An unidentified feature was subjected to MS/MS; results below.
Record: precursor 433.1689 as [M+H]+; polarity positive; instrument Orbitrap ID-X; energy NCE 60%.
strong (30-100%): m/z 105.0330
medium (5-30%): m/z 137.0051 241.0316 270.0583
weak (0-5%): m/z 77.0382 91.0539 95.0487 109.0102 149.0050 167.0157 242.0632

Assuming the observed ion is [M+H]+, M is 433.1689 - 1.0073 = 432.1616 Da.
Elemental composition C24H24N4O2S (-0.9 ppm, RDBE 15), picked from 97 formulas within 5 ppm.
Product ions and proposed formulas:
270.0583 C15H12NO2S+, loss of C9H13N3
241.0316 C14H9O2S+, loss of C10H16N4
137.0051 C7H5OS+, loss of C17H20N4O
105.0330 C7H5O+, loss of C17H20N4OS; benzoyl
Annotation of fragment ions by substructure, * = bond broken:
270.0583 *C(=O)c1cc2c(s1)CCN(C(=O)c1ccccc1)C2
105.0330 *C(=O)c1ccccc1
Best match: 1-{5-BENZOYL-4H,5H,6H,7H-THIENO[3,2-C]PYRIDINE-2-CARBONYL}-4-(PYRIDIN-2-YL)PIPERAZINE (C24H24N4O2S), SMILES c1ccccc1C(=O)N1CCc2sc(C(=O)N3CCN(c4ccccn4)CC3)cc2C1
